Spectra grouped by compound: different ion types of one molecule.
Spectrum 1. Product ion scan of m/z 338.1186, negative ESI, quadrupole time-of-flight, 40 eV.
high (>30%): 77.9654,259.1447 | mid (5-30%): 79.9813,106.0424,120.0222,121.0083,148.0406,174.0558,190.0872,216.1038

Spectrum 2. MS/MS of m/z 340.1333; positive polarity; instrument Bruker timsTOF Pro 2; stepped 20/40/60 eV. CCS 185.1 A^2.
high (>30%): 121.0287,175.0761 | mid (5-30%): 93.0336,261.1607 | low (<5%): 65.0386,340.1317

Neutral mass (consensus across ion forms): 339.1259 from 338.1186 as [M-H]-; 339.1260 from 340.1333 as [M+H]+
- Identify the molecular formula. C15H21N3O4S
- Formula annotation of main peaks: from the [M-H]- precursor, 259.1447 C15H19N2O2-, 174.0558 C10H8NO2-, 148.0406 C8H6NO2-, 79.9813 H2NO2S-, 77.9654 NO2S-
- Inferred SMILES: NS(=O)(=O)N1CCN(C(=O)c2ccc(OCC3CC3)cc2)CC1
